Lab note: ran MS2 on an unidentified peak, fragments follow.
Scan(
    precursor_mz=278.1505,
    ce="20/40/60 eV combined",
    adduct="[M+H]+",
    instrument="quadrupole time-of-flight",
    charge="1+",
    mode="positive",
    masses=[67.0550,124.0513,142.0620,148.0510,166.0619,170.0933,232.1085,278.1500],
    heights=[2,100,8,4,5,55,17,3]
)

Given [M+H]+, one obtains M = 278.1505 - 1.0073 = 277.1432 Da.
10 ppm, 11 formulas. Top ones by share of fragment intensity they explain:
C11H20FN3O4 -2.0 ppm, 98%
C14H19N3O3 +2.1 ppm, 100%
C12H24NO4P -3.9 ppm, 100%
C13H24ClNO3 -4.5 ppm, 100%
Result: C14H19N3O3 (+2.1 ppm, RDBE 7). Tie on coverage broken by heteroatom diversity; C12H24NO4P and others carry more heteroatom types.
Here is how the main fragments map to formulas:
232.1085 C12H14N3O2+, loss of ethanol (C2H6O)
170.0933 C7H12N3O2+, loss of C7H8O
166.0619 C7H8N3O2+, loss of C7H12O
148.0510 C7H6N3O+, loss of C7H14O2
142.0620 C5H8N3O2+, loss of C9H12O
124.0513 C5H6N3O+, loss of C9H14O2
Fragment-to-structure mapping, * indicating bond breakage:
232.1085 *C(=O)c1cn(C)nc1NC(=O)CC1C=CCC1
170.0933 *Nc1nn(C)cc1C(=O)OCC
166.0619 *Nc1nn(C)cc1C(=O)OCC
142.0620 *Nc1nn(C)cc1C(=O)O*
These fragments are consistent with ethyl 3-[2-(cyclopent-2-en-1-yl)acetamido]-1-methyl-1H-pyrazole-4-carboxylate, C14H19N3O3 (CCOC(=O)c1cn(C)nc1NC(=O)CC1C=CCC1).
